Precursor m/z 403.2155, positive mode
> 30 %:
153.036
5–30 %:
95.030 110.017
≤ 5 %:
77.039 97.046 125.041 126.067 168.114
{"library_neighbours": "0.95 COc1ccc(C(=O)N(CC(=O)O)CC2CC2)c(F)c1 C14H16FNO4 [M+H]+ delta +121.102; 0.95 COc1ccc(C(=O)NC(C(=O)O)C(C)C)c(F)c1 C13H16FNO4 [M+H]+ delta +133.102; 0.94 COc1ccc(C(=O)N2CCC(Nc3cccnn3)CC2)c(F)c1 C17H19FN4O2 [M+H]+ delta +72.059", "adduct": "[M+H]+", "formula": "C21H27FN4O3", "fragments": "153.036 C8H6FO2+, 95.030 C6H4F+", "smiles": "N1(C(=O)c2ccc(OC)cc2F)CCCC(n2ncc(N(C)C(C)C)cc2=O)C1", "instrument": "Bruker timsTOF Pro 2", "collision_energy": "60 eV", "ccs": "200.3"}
